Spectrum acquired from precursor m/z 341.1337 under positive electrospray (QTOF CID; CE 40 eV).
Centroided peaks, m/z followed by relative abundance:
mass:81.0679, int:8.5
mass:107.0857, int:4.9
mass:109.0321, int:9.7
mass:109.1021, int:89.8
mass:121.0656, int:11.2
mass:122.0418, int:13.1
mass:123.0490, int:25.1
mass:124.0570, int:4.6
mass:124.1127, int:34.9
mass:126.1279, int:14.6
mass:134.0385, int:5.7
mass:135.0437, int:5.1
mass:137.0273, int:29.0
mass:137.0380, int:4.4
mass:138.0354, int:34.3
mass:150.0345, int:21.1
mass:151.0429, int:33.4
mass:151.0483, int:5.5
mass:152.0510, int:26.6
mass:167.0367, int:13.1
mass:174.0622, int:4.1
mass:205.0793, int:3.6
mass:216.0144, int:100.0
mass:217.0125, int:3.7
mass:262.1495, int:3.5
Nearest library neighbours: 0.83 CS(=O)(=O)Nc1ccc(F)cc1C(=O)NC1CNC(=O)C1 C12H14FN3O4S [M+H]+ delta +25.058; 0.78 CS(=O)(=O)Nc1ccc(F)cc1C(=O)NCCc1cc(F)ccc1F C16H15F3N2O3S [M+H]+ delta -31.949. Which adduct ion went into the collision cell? [M+H-CH3OH]+. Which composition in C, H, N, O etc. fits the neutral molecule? C17H25FN2O4S. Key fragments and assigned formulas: 216.0144 C8H7FNO3S+; 152.0510 C8H7FNO+; 138.0354 C7H5FNO+; 124.1127 C8H14N+; 109.1021 C8H13+. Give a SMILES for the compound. COC1(CNC(=O)c2cc(F)ccc2NS(C)(=O)=O)CCC(C)CC1.
